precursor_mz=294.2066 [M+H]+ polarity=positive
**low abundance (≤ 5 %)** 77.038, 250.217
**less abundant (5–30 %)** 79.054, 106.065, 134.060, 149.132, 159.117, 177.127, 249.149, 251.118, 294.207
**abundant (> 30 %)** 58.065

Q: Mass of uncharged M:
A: 293.1991
Q: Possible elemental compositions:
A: C17H27NO3 (+0.8 ppm), C10H27N7OS (-1.6 ppm), C14H28FNO4 (-3.1 ppm), C12H28ClN5O (+3.7 ppm), C11H28N5O2P (+4.3 ppm); 6 CHNOPSFCl formulas within 5 ppm
Q: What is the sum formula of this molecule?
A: C17H27NO3
Q: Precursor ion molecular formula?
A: C17H28NO3+
Q: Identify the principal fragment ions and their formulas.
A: 250.217 C16H28NO+, 249.149 C15H21O3+, 177.127 C12H17O+, 159.117 C12H15+, 149.132 C11H17+, 58.065 C3H8N+
Q: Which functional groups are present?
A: lactone; tertiary amine; epoxide
Q: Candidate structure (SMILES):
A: CC1=CCCC2(C)OC2C2OC(=O)C(CN(C)C)C2CC1
Q: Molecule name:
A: DMAPT
Q: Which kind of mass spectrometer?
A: Orbitrap ID-X, MSn scans merged into one pseudo-MS2
Q: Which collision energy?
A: NCE 20/30/40/60 merged
